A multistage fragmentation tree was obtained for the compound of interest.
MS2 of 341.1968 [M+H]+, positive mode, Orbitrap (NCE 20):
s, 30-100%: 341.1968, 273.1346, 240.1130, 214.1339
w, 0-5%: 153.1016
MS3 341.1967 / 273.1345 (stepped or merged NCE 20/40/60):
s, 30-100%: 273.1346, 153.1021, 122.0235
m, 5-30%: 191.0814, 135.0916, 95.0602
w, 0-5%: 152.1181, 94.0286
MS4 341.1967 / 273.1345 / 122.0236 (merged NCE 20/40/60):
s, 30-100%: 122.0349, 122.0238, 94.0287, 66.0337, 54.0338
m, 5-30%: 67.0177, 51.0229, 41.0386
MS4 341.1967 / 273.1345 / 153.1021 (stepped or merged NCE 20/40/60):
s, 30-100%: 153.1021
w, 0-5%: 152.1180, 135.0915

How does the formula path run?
C19H25N4O2+, minus C5H8 gives C14H17N4O2+, minus C8H13N3 gives C6H4NO2+
C19H25N4O2+, minus C5H8 gives C14H17N4O2+, minus C6H4N2O gives C8H13N2O+
Which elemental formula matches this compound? C19H24N4O2. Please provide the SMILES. O1CCCC1CNC(=O)N1CCC(c2ccc3cccnc3n2)CC1.
